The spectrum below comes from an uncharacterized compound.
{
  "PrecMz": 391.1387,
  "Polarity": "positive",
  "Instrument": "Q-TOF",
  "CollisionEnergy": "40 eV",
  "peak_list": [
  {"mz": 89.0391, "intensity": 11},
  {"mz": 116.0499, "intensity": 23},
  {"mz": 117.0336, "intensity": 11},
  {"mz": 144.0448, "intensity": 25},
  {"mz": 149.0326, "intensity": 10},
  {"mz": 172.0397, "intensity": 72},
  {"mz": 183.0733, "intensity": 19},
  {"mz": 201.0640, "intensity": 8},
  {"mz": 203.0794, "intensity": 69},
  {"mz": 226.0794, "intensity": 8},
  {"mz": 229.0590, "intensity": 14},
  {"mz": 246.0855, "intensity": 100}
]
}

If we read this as [M+H]+, the neutral should be 391.1387 - 1.0073 = 390.1314 Da.
10 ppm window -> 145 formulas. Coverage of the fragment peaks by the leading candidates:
C16H18F4N4O3 -0.2 ppm, 100%
C14H15FN10O3 +0.4 ppm, 100%
C15H19N8O3P -0.9 ppm, 100%
C12H17F3N10S +1.0 ppm, 100%
C19H17F3N4O2 +2.7 ppm, 100%
Same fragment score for C19H17F3N4O2 and C16H18F4N4O3; reported formula C19H17F3N4O2 (error +2.7 ppm, RDBE 12).
Peak-by-peak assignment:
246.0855 C10H11F3N3O+, loss of C9H7NO
229.0590 C10H8F3N2O+, loss of C9H10N2O
203.0794 C9H10F3N2+, loss of C10H8N2O2
183.0733 C9H9F2N2+, loss of C10H9FN2O2
172.0397 C10H6NO2+, loss of C9H12F3N3
144.0448 C9H6NO+, loss of C10H12F3N3O
116.0499 C8H6N+, loss of C11H12F3N3O2
Note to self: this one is O=C(c1ocnc1-c1ccccc1)N1CCCC(c2ncc(C(F)(F)F)[nH]2)C1, C19H17F3N4O2.
